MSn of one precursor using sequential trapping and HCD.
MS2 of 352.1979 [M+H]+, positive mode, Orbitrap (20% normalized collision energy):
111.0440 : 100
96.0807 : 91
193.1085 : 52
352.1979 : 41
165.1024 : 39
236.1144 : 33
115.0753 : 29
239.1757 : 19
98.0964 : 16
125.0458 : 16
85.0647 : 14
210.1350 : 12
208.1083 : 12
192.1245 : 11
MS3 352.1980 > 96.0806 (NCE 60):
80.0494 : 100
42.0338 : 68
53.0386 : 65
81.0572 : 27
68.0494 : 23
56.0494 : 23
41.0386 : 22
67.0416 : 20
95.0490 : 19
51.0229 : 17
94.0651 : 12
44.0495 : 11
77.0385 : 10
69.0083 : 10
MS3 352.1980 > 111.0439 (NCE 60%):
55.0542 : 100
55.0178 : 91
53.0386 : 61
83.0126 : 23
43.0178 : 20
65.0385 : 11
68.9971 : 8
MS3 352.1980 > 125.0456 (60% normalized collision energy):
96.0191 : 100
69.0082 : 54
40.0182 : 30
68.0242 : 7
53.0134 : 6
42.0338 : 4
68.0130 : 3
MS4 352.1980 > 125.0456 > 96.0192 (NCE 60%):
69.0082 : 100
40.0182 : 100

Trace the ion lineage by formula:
C16H26N5O4+ -(C10H16N4O4)-> C6H10N+
C16H26N5O4+ -(C10H19N5O2)-> C6H7O2+
C16H26N5O4+ -(C12H21NO3)-> C4H5N4O+ -(CH3N)-> C3H2N3O+
FORMULA: C16H25N5O4
SMILES: COC1(C(=O)NC2CCN(C(=O)c3cn[nH]n3)C(C)C2)CCCOC1
